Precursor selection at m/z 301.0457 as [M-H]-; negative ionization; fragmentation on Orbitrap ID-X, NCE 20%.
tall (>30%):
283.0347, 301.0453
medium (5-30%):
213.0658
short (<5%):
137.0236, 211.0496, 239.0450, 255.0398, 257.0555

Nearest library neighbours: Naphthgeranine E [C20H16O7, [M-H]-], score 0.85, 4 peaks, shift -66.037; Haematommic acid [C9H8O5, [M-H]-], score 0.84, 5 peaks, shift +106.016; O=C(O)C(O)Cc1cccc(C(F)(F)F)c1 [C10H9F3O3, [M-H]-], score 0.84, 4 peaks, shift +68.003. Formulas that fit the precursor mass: C15H8F6 (-0.1 ppm), C9H11ClN6O4 (-0.2 ppm), C14H10N2O6 (-3.0 ppm), C8H15ClN2O8 (+4.2 ppm); 29 CHNOPSFCl formulas within 5 ppm. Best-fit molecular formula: C14H10N2O6. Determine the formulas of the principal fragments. 283.0347 C14H7N2O5-; 213.0658 C12H9N2O2-. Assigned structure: O=C(O)c1cc(N=Nc2ccc(O)c(C(=O)O)c2)ccc1O. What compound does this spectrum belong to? Olsalazine.
